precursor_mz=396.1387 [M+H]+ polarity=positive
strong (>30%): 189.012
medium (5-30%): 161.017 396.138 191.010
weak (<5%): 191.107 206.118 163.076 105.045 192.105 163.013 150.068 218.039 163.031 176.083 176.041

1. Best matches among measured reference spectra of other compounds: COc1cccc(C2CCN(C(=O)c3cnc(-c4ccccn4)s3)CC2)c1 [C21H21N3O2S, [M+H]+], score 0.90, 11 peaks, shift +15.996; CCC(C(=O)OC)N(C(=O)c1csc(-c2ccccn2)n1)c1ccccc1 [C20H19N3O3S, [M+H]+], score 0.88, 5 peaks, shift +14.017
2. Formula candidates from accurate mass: C11H26ClN3O10 (+1.9 ppm), C21H21N3O3S (+2.7 ppm), C11H19F2N9O3S (+3.7 ppm); 139 CHNOPSFCl formulas within 10 ppm
3. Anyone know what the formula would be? C21H21N3O3S
4. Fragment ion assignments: 191.107 C12H15O2+, 189.012 C9H5N2OS+, 161.017 C8H5N2S+
5. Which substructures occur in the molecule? amide, methoxy, benzene ring, pyridine, pyrrolidine, thiazole
6. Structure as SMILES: COc1cc(OC)cc(C2CCN(C(=O)c3cnc(-c4ccccn4)s3)C2)c1
7. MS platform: Bruker timsTOF Pro 2
8. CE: 40 eV
9. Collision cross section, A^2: 202.1
